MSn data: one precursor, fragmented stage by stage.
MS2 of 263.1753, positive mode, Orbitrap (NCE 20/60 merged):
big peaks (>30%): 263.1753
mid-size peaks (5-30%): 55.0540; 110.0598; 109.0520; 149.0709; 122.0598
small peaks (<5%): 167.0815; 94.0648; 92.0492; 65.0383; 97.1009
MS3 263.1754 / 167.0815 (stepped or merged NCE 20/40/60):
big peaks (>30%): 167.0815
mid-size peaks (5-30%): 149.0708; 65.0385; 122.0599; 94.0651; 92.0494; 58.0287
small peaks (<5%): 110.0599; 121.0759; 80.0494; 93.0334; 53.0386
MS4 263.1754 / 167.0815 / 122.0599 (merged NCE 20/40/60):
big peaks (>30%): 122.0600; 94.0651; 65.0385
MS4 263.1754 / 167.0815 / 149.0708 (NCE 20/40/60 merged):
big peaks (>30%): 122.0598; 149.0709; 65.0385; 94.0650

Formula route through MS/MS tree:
C15H23N2O2+, minus C7H12 gives C8H11N2O2+, minus CH3NO gives C7H8NO+
C15H23N2O2+, minus C7H12 gives C8H11N2O2+, minus H2O gives C8H9N2O+
Q: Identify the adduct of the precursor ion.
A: [M+H]+
Q: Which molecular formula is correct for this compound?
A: C15H22N2O2
Q: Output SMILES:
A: Cc1cc(C(=O)N(C)CC2CCCCC2)cc(=O)[nH]1
